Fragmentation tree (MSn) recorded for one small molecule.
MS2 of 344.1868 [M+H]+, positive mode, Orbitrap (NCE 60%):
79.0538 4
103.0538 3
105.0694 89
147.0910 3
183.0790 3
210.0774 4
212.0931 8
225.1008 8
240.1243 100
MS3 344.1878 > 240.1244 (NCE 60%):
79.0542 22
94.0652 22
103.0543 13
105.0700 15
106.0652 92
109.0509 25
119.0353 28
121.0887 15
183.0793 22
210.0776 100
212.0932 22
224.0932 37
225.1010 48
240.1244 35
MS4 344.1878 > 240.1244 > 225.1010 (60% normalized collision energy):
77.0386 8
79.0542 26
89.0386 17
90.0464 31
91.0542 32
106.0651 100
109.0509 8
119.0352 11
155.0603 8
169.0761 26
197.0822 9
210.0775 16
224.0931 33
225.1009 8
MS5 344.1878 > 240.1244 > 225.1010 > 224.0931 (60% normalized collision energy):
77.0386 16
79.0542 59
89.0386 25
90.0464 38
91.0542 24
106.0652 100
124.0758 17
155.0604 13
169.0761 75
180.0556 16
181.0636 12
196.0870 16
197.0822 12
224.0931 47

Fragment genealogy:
C21H22N5+ -(C8H8)-> C13H14N5+ -(CH3)-> C12H11N5+ -(H)-> C12H10N5+
What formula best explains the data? C21H21N5. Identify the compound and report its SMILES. CCc1ccc(Nc2ncnc3c2cnn3Cc2ccc(C)cc2)cc1.
